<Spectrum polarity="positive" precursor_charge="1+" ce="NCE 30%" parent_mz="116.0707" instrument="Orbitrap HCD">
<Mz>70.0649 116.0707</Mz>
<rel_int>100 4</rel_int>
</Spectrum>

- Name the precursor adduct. [M+H]+
- Best-fit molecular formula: C5H9NO2
- Which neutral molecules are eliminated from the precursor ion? CH2O2 (formic acid (or H2O + CO)) to 70.0649
- Name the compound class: Organic acids and derivatives > Carboxylic acids and derivatives > Amino acids, peptides, and analogues
- Structure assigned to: D-proline
- Structure, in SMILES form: O=C(O)C1CCCN1
